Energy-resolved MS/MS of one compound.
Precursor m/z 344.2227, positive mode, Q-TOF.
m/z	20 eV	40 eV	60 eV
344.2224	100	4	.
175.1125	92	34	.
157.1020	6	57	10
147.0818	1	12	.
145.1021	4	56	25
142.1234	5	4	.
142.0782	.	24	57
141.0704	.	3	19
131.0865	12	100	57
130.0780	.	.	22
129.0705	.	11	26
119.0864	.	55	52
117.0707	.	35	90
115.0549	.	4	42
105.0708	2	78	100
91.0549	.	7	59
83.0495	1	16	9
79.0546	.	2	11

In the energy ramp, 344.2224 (C21H30NO3+) starts as the base peak and 105.0708 (C8H9+) ends as it.
ADDUCT	[M+H]+
FRAGMENTS	175.1125 C12H15O+; 157.1020 C12H13+; 147.0818 C10H11O+; 145.1021 C11H13+; 142.0782 C11H10+; 141.0704 C11H9+; 131.0865 C10H11+; 130.0780 C10H10+
FORMULA	C21H29NO3
SMILES	Cc1ccccc1C1(C(=O)N2CCOC(C3CCC3)C2)CCOCC1
NAME	2-cyclobutyl-4-[4-(2-methylphenyl)oxane-4-carbonyl]morpholine
